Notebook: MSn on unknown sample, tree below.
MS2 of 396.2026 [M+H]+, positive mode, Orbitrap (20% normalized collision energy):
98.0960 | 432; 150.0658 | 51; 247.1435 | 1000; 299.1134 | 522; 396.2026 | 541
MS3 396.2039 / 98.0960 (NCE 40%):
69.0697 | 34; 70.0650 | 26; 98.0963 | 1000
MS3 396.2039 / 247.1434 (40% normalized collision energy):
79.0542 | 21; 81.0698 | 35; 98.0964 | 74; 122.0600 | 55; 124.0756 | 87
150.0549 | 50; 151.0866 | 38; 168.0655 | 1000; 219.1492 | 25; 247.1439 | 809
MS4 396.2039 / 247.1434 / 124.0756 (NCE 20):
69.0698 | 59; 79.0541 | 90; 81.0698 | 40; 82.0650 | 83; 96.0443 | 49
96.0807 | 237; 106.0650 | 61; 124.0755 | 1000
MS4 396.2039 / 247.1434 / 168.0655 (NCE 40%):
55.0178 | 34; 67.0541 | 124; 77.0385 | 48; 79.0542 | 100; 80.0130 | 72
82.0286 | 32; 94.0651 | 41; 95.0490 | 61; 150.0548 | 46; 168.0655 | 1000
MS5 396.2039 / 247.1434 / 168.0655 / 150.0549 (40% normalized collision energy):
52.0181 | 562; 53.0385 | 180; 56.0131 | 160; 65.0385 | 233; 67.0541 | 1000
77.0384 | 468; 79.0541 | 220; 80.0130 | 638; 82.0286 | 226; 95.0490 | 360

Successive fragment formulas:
C21H26N5O3+, minus C15H14N4O3 gives C6H12N+
C21H26N5O3+, minus C7H7N3O gives C14H19N2O2+, minus C7H9NO gives C7H10NO+
1. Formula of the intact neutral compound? C21H25N5O3
2. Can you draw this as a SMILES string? c1cc2nc(C)cn2nc1OCC1CCN(C(=O)c2noc3c2CCCC3)CC1
